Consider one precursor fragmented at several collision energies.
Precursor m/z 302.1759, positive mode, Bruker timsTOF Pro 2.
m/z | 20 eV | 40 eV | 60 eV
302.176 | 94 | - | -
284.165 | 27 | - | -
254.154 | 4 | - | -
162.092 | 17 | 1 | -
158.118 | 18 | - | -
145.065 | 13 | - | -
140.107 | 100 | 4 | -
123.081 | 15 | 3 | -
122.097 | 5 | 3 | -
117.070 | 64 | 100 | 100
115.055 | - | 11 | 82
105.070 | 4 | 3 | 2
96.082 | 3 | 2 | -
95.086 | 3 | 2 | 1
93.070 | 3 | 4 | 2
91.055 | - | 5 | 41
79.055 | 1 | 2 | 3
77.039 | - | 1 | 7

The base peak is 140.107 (C8H14NO+) when the collision energy is low and 117.070 (C9H9+) when it is high.
{"adduct": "[M+H]+", "formula": "C18H23NO3", "smiles": "O=C(NC1CC(O)C12CCOCC2)C1Cc2ccccc2C1"}
